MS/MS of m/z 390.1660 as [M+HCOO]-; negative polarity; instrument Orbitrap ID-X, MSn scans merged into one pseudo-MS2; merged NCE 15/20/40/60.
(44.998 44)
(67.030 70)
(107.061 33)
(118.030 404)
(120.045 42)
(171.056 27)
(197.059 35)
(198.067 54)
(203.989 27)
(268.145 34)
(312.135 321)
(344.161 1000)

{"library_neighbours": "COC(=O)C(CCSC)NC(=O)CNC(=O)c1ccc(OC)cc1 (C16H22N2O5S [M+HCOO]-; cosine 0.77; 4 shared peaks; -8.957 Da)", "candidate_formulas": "C19H24FN3S (+0.9 ppm), C18H23N3O4 (-3.1 ppm), C14H19N9O2 (+4.7 ppm); 21 CHNOPSFCl formulas within 5 ppm", "formula": "C18H23N3O4", "precursor_ion": "C19H24N3O6-", "fragments": "344.161 C18H22N3O4-, 312.135 C17H18N3O3-, 118.030 C7H4NO-", "smiles": "c1c(O)cccc1C(NC(=O)c1ccnn1C(CC)CC)C(=O)OC"}
